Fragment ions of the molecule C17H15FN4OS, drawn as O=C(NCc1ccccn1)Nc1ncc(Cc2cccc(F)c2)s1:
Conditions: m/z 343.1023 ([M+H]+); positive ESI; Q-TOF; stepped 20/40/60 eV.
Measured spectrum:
| m/z | rel. int. |
|---|---|
| 235.0348 | 100 |
| 109.0769 | 56 |
| 92.0503 | 33 |
| 109.0457 | 26 |
| 209.0553 | 22 |
| 135.0560 | 12 |
| 165.0178 | 3 |
| 133.0457 | 2 |
| 153.0176 | 2 |
| 85.9703 | 2 |
CCS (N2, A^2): 184.4
